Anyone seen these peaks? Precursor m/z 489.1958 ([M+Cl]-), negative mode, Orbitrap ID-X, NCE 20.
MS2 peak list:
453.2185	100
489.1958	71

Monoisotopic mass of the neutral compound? 454.2275. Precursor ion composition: C17H34ClN4O10-. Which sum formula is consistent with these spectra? C17H34N4O10. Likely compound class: Carbohydrates and carbohydrate conjugates. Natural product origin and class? Carbohydrates / Polyols. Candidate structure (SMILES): NCC1OC(OC2C(N)CC(N)C(O)C2OC2OC(CO)C(O)C2O)C(N)C(O)C1O. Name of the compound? ribostamycin.
